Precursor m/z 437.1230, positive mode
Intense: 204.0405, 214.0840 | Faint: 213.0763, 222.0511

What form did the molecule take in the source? [M+H]+. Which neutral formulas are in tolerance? C20H16F4N4O3 (-0.3 ppm), C13H13F5N10O2 (+3.2 ppm), C18H16ClF3N8 (+4.3 ppm), C20H28Cl2FO3P (+4.6 ppm), C14H21ClF4N4O5 (+4.7 ppm); 137 CHNOPSFCl formulas within 5 ppm. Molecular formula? C20H16F4N4O3. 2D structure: c1(C)cc(C(=O)N2CCC(F)(c3cccc(C(F)(F)F)c3)C2)nc2[nH]c(=O)[nH]c(=O)c12. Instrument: Orbitrap ID-X. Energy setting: NCE 30%.
